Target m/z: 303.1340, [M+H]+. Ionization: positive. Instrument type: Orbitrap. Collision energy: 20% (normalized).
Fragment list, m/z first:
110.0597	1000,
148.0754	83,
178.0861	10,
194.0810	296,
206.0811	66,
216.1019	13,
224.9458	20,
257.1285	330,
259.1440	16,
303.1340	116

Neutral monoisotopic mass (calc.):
302.1267
Q: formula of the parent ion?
C16H19N2O4+
Fragment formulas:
257.1285 C15H17N2O2+, 206.0811 C11H12NO3+, 194.0810 C10H12NO3+, 148.0754 C9H10NO+, 110.0597 C6H8NO+
Assignment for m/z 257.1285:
C15H17N2O2+
Identify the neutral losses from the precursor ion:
CH2O2 (formic acid (or H2O + CO)) to 257.1285
Write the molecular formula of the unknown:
C16H18N2O4
Total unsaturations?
9
What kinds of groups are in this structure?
carboxylic acid; tertiary amine; benzene ring
Write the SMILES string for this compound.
Cc1nc(CN2CCOc3ccccc3C2C(=O)O)oc1C
